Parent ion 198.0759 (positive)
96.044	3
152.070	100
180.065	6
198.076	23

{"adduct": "[M+H]+", "formula": "C9H11NO4", "fragments": "180.065 C9H10NO3+, 152.070 C8H10NO2+", "neutral_losses": "H2O (water) to 180.065, CH2O2 (formic acid (or H2O + CO)) to 152.070", "rdbe": "5", "smiles": "CC(O)(Cn1ccccc1=O)C(=O)O", "instrument": "Orbitrap ID-X", "collision_energy": "NCE 20"}
